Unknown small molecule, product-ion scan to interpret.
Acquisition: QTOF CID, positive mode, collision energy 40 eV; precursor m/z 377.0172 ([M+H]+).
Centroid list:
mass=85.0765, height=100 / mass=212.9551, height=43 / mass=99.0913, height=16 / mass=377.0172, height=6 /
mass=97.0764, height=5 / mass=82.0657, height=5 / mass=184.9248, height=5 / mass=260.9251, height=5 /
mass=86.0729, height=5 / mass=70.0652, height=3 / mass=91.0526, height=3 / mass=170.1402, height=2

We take [M+H]+, so the intact neutral weighs 377.0172 - 1.0073 = 376.0099 Da.
The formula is C13H17BrN2O4S (+1.8 ppm, RDBE 6).
Identify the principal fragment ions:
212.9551 C8H6BrO2+, loss of C5H12N2O2S
99.0913 C5H11N2+, loss of C8H7BrO4S
97.0764 C5H9N2+, loss of C8H9BrO4S
85.0765 C4H9N2+, loss of C9H9BrO4S
82.0657 C5H8N+, loss of C8H10BrNO4S
Here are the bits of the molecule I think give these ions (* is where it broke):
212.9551 *c1cc2c(cc1Br)OCCO2
99.0913 *N1CCNC(C)C1
97.0764 *N1CCNC(C)C1
85.0765 *C1CN(*)CCN1
Match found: C13H17BrN2O4S / CC1CN(S(=O)(=O)c2cc3c(cc2Br)OCCO3)CCN1
